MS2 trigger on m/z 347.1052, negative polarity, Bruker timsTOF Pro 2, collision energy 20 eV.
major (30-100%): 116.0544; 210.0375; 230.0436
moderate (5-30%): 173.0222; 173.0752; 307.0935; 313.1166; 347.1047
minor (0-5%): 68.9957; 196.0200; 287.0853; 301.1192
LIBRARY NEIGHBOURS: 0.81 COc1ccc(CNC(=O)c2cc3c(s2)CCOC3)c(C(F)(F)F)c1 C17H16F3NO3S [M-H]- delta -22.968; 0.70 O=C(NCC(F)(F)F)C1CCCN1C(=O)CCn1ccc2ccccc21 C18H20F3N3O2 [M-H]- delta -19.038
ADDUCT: [M-H]-
NEUTRAL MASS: 348.1119
FORMULA: C15H19F3N2O2S
FRAGMENTS: 230.0436 C10H7F3NO2-, 210.0375 C10H6F2NO2-, 116.0544 C5H10NS-
SMILES: COc1ccc(C(NC(=O)N(C)C2CCSC2)C(F)(F)F)cc1
